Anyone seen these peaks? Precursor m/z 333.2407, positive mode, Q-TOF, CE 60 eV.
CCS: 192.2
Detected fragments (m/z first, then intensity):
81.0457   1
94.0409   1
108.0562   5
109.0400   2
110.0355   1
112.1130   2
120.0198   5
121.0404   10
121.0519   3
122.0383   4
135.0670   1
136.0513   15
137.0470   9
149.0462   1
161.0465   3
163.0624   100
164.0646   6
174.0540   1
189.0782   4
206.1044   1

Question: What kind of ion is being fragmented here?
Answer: [M+H]+
Question: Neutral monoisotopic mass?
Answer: 332.2325
Question: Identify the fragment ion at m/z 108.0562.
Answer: C5H6N3+
Question: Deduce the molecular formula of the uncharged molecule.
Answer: C17H28N6O
Question: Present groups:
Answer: secondary amine; urea; piperazine; pyrimidine
Question: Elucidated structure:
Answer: c1(N2CCNCC2)ncc(NC(=O)NCC2C(C)(C)C2(C)C)cn1
